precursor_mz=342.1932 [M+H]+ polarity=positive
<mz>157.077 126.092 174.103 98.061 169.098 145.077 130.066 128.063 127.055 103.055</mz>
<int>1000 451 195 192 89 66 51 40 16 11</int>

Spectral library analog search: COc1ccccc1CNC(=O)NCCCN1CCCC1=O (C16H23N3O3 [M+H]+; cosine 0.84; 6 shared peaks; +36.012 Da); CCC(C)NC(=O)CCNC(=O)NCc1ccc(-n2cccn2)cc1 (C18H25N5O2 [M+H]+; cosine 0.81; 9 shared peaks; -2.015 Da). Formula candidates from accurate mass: C13H26F3N5S (-0.5 ppm), C18H23N5O2 (+2.2 ppm), C15H27ClF3N3 (+4.0 ppm); 32 CHNOPSFCl formulas within 10 ppm. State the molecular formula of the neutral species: C18H23N5O2. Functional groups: lactam, urea, benzene ring, pyrazole. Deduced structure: C(CCNC(=O)NCc1ccc(-n2cccn2)cc1)N1CCCC1=O. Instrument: Bruker timsTOF Pro 2. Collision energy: 40 eV. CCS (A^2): 171.9.
